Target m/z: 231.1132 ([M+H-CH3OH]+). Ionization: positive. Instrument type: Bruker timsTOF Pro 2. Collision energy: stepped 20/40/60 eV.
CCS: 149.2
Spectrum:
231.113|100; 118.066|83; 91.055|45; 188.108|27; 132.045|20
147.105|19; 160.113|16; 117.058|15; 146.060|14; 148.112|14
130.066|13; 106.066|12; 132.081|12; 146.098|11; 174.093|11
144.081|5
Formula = C14H18N2O3
Smiles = C1CCCN(C(=O)CNC(=O)OC)c2ccccc21
